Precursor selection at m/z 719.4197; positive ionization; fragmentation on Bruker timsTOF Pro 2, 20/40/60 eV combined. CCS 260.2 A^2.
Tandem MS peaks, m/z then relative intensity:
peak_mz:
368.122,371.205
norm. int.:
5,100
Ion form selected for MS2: [2M+Na]+
Monoisotopic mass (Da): 348.2161
What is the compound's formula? C18H28N4O3
Precursor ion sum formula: C36H56N8NaO6+
